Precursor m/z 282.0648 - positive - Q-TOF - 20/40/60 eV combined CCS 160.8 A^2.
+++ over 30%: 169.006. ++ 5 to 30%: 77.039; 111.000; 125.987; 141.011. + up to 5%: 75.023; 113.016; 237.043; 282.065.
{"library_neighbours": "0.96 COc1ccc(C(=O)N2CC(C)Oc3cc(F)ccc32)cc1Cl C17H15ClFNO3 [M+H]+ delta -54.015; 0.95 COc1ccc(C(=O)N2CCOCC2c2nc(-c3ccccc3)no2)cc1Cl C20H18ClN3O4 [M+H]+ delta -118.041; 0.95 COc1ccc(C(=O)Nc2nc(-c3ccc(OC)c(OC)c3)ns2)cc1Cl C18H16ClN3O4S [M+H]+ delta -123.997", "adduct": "[M+H]+", "neutral_mass": "281.0567", "candidate_formulas": "C7H9F2N5O5 (+1.2 ppm), C5H11F4N5O2S (+2.0 ppm), C12H12ClN3O3 (+2.9 ppm), C11H17Cl2NO3 (-3.6 ppm), C10H8F5N3O (-4.4 ppm); 37 CHNOPSFCl formulas within 10 ppm", "formula": "C12H12ClN3O3", "fragments": "169.006 C8H6ClO2+, 141.011 C7H6ClO+, 111.000 C6H4Cl+, 77.039 C6H5+", "diagnostic_ions": "77.039 = phenyl", "name": "3-chloro-N-(4-ethyl-1,2,5-oxadiazol-3-yl)-4-methoxybenzamide", "smiles": "CCc1nonc1NC(=O)c1ccc(OC)c(Cl)c1"}
